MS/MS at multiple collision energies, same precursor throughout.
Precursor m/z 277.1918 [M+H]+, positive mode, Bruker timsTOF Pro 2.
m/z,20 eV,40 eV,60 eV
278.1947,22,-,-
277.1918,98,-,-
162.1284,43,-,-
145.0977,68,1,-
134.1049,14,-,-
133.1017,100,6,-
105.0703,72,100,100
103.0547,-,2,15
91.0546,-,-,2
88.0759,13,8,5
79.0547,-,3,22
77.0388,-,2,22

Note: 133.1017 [C10H13+] is the top peak at low CE, replaced by 105.0703 [C8H9+] once the energy is high.
FRAGMENTS: 162.1284 C11H16N+, 145.0977 C6H13N2O2+, 133.1017 C10H13+, 105.0703 C8H9+, 103.0547 C8H7+, 88.0759 C4H10NO+, 79.0547 C6H7+, 77.0388 C6H5+
FORMULA: C16H24N2O2
SMILES: C(NC(C)Cc1ccccc1C)C(=O)N1CCOCC1
